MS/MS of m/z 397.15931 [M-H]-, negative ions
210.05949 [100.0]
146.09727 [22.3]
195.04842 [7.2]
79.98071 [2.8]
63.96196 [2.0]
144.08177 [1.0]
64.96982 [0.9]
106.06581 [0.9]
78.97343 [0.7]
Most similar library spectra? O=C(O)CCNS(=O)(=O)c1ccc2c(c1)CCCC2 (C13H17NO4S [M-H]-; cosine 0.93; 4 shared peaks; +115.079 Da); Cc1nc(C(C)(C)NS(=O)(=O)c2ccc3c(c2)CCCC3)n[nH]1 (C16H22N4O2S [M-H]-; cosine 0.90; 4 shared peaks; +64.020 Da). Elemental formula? C22H26N2O3S. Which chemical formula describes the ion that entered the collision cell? C22H25N2O3S-. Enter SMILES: Cc1ccc(N2CC(CNS(=O)(=O)c3ccc4c(c3)CCCC4)CC2=O)cc1. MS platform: Orbitrap ID-X. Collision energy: 60% (normalized).
